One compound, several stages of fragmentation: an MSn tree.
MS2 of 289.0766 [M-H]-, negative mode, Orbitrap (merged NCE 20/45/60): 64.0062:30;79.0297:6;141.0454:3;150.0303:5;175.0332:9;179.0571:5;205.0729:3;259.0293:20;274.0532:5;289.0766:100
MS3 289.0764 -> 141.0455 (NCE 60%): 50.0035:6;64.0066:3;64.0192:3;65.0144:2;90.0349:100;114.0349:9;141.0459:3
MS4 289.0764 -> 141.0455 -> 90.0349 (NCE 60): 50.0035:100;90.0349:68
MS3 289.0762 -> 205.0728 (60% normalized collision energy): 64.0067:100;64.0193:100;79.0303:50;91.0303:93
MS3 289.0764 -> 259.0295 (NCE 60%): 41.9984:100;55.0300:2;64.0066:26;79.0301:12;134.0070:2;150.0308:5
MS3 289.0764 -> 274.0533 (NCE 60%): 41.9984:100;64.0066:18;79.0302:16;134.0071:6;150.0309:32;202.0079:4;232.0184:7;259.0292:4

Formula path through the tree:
C13H13N4O2S- -(C4H4S)-> C9H9N4O2-
C13H13N4O2S- -(C2H6)-> C11H7N4O2S-
C13H13N4O2S- -(CH3)-> C12H10N4O2S-
Formula: C13H14N4O2S
Smiles: CC(Nc1c(C#N)c(=O)n(C)c(=O)n1C)c1ccsc1
